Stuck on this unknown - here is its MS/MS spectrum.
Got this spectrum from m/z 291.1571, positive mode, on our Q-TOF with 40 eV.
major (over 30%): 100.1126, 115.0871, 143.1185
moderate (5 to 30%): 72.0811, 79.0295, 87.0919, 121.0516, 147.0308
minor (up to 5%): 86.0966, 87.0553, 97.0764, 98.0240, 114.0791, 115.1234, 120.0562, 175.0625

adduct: [M+H]+
formula: C13H18N6O2
groups: amide, tertiary amine
smiles: CCN(CC)CCNC(=O)c1nc(-c2cnccn2)no1
